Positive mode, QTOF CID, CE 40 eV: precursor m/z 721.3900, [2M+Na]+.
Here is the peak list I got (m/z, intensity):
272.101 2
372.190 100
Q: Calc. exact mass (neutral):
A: 349.2002
Q: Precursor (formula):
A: C36H54N6NaO8+
Q: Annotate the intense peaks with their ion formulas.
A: 372.190 C18H27N3NaO4+
Q: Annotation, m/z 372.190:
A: C18H27N3NaO4+
Q: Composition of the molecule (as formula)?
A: C18H27N3O4
Q: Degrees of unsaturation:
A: 7
Q: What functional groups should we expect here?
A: ester; amide; methoxy; pyrazole
Q: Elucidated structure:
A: CCOC1CC(NC(=O)c2cnn3c2CCCC3)(C(=O)OC)C1(C)C
